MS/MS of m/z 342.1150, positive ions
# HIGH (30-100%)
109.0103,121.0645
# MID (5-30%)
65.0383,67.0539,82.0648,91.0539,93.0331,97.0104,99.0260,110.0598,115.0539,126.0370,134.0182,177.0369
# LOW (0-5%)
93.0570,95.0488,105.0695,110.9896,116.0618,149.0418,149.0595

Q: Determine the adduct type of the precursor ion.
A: [M+H]+
Q: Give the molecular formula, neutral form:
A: C19H19NO3S
Q: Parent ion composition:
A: C19H20NO3S+
Q: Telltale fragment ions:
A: 91.0539 = benzyl/tropylium
Q: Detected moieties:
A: amide, methoxy, benzene ring, furan, thiophene
Q: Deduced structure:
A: c1c(CC(=O)NCC(c2ccco2)c2cccs2)cccc1OC
Q: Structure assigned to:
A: N-[2-(furan-2-yl)-2-(thiophen-2-yl)ethyl]-2-(3-methoxyphenyl)acetamide
Q: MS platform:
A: Orbitrap ID-X
Q: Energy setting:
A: NCE 60
